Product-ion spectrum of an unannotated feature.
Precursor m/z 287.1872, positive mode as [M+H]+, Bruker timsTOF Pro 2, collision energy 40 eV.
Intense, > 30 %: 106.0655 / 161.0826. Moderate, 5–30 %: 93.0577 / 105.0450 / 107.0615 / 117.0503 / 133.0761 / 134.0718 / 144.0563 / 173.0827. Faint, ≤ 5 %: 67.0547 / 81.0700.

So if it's [M+H]+, the molecule itself is 287.1872 - 1.0073 = 286.1799 Da.
10 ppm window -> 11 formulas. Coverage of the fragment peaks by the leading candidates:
C16H22N4O +2.0 ppm, 96%
C13H23FN4O2 -2.0 ppm, 37%
C14H27N2O2P -3.8 ppm, 37%
C9H19FN10 +7.4 ppm, 52%
Note: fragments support C16H22N4O best. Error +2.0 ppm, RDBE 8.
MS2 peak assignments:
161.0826 C8H9N4+, loss of C8H14O
144.0563 C8H6N3+, loss of C8H17NO
134.0718 C7H8N3+, loss of C9H15NO
107.0615 C6H7N2+, loss of C10H16N2O
106.0655 C7H8N+, loss of C9H15N3O
105.0450 C6H5N2+, loss of C10H18N2O
93.0577 C6H7N+, loss of C10H16N3O
Structural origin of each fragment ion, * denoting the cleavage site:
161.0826 *Nc1c[nH]nc1-c1ccccn1
144.0563 *c1c[nH]nc1-c1ccccn1
Name: N-[1-(oxan-4-yl)propan-2-yl]-3-(pyridin-2-yl)-1H-pyrazol-4-amine; Formula: C16H22N4O; SMILES: CC(CC1CCOCC1)Nc1c[nH]nc1-c1ccccn1
